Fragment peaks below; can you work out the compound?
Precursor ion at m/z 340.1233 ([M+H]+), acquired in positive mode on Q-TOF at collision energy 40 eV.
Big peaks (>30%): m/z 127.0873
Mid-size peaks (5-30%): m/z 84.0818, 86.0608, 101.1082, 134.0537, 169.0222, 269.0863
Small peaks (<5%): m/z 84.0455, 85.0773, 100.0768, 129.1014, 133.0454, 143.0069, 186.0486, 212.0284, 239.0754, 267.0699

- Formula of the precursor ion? C16H20ClFN3O2+
- Assign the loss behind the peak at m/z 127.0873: C10H9ClFNO
- Formula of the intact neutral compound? C16H19ClFN3O2
- Detected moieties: lactam, urea, benzene ring, aryl fluoride, aryl chloride
- Exam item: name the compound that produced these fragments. N-[(1R,2S)-2-(2-chloro-6-fluorophenyl)cyclopropyl]-2-methyl-3-oxo-1,4-diazepane-1-carboxamide
- Tentative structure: CC1C(=O)NCCCN1C(=O)NC1CC1c1c(F)cccc1Cl
